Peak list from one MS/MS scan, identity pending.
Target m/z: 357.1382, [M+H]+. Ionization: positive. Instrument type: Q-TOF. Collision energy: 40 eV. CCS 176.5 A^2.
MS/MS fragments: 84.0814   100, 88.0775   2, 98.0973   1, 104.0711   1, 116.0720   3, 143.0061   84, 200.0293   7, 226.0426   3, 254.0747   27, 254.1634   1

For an [M+H]+ ion, the uncharged species has mass 357.1382 - 1.0073 = 356.1309 Da.
Of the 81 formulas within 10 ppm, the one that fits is C17H22ClFN2O3 (+1.8 ppm, RDBE 7).
Interpretation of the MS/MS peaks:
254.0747 C13H14ClFNO+, loss of C4H9NO2
143.0061 C7H5ClF+, loss of C10H18N2O3
116.0720 C5H10NO2+, loss of C12H13ClFNO
84.0814 C5H10N+, loss of C12H13ClFNO3; tetrahydropyridinium (piperidine type)
Identification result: 2-({1-[2-(2-chloro-4-fluorophenyl)acetyl]piperidin-4-yl}(ethyl)amino)acetic acid (C17H22ClFN2O3) with SMILES CCN(CC(=O)O)C1CCN(C(=O)Cc2ccc(F)cc2Cl)CC1.
